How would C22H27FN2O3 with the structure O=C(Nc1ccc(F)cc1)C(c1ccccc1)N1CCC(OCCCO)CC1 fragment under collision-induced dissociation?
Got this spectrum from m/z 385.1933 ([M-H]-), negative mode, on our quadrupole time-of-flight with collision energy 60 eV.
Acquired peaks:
	110.041: 100 (C6H5FN-)
	117.033: 20 (C8H5O-)
	226.068: 15 (C14H9FNO-)
	226.065: 11
	118.066: 9 (C8H8N-)
	75.045: 3 (C3H7O2-)
	77.040: 3 (C6H5-)
CCS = 199.3
